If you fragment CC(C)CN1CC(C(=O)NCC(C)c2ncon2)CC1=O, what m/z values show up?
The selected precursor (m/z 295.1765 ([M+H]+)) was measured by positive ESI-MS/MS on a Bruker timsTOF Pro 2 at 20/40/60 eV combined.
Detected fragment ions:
strong (>30%): 86.0974 [C5H12N+] 210.0882 [C9H12N3O3+] 295.1774 [C14H23N4O3+]
medium (5-30%): 84.0453 [C4H6NO+] 128.0825 [C5H10N3O+] 182.0932 [C8H12N3O2+] 252.1714 [C13H22N3O2+]
weak (<5%): 100.0877 [C4H10N3+] 111.0556 [C5H7N2O+] 140.1076 [C8H14NO+] 165.0665 [C8H9N2O2+]
